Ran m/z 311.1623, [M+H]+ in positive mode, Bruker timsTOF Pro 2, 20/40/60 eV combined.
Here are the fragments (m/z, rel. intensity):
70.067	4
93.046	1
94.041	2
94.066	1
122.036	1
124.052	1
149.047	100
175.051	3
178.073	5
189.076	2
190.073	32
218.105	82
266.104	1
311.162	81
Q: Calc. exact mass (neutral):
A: 310.1542
Q: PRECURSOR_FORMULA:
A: C16H19N6O+
Q: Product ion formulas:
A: 218.105 C10H12N5O+, 190.073 C8H8N5O+, 178.073 C7H8N5O+, 149.047 C6H5N4O+, 70.067 C4H8N+
Q: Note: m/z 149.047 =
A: C6H5N4O+
Q: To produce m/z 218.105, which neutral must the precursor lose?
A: C6H7N
Q: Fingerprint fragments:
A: 70.067 = pyrrolinium (proline/pyrrolidine immonium)
Q: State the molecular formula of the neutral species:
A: C16H18N6O
Q: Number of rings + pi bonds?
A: 11
Q: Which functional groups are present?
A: aniline nitrogen; benzene ring; pyrrolidine; pyrazole; pyrimidine
Q: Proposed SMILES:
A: Cn1ncc2c(=O)[nH]c(N3CCC(Nc4ccccc4)C3)nc21
